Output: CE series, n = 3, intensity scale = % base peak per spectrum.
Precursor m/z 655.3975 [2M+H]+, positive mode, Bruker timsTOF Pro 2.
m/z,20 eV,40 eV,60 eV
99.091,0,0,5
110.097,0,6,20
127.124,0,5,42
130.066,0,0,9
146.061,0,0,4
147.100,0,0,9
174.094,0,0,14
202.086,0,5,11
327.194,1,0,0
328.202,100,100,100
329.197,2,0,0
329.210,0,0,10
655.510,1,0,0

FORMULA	C19H25N3O2
SMILES	CCOc1cccc2[nH]cc(CC(=O)N3CC4CCN(C)C4C3)c12
